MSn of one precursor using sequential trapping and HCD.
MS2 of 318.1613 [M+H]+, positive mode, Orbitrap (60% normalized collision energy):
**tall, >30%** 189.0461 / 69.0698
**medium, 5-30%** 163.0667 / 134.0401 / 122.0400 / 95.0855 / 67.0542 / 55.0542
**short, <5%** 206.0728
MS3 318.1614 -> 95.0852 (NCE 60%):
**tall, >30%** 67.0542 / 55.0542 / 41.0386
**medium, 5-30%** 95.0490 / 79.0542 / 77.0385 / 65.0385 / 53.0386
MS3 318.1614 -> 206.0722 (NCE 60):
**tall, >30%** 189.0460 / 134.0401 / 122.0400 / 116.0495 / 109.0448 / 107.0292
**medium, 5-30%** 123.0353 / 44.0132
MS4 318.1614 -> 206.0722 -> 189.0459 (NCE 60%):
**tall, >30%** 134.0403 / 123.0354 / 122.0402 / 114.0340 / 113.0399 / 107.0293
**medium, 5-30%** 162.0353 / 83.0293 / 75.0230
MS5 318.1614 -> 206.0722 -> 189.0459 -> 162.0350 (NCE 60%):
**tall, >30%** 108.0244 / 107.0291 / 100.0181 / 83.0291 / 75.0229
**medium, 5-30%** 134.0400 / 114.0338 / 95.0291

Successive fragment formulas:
C17H21FN3O2+ -(C10H10FN3O2)-> C7H11+
C17H21FN3O2+ -(C7H12O)-> C10H9FN3O+ -(H3N)-> C10H6FN2O+ -(CHN)-> C9H5FNO+
Question: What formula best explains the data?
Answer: C17H20FN3O2
Question: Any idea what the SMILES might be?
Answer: CC1(C)CC(NC(=O)c2cnn(-c3ccccc3F)c2)CCO1
